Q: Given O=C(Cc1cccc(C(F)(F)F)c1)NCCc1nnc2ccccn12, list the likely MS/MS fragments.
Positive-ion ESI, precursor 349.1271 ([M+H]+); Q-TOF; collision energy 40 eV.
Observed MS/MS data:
184.0575	9	C9H8F2NO+
167.0307	3	C9H5F2O+
163.0985	38
159.0423	4	C8H6F3+
146.0719	100
138.0791	4
134.0718	22	C7H8N3+
94.0524	5
93.0449	11
